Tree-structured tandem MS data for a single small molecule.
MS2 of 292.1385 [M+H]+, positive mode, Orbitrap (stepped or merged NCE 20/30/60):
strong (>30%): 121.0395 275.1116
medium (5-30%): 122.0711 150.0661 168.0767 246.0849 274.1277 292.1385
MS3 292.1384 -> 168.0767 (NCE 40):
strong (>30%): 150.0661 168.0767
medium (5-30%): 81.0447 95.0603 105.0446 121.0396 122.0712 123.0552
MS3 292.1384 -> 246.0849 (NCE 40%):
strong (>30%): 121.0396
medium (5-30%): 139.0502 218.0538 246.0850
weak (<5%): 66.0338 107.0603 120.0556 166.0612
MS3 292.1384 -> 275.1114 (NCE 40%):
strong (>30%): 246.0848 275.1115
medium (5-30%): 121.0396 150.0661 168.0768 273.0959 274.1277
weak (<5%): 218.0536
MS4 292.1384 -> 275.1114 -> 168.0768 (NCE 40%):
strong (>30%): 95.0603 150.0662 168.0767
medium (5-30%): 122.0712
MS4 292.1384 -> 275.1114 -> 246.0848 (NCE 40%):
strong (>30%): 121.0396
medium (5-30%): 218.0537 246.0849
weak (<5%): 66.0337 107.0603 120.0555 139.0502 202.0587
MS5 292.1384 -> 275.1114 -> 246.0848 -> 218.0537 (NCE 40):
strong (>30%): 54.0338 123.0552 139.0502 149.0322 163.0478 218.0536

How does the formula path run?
C11H17F3N5O+ -(CH6N2)-> C10H11F3N3O+
C11H17F3N5O+ -(H3N)-> C11H14F3N4O+ -(CH3N)-> C10H11F3N3O+ -(C2H4)-> C8H7F3N3O+
Q: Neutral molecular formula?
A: C11H16F3N5O
Q: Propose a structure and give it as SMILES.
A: C(F)(F)(F)C(CCN)NC(=O)c1n[nH]c2c1CNCC2
